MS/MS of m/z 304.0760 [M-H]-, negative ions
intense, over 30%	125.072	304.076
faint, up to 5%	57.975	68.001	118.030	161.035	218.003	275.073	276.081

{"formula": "C14H15N3O3S", "precursor_ion": "C14H14N3O3S-", "neutral_losses": "CO (carbon monoxide) to 276.081", "smiles": "CC(C)(C)C(=O)Nc1nnc(-c2ccc3c(c2)OCO3)s1", "instrument": "Orbitrap ID-X", "collision_energy": "NCE 20/45/60 merged"}
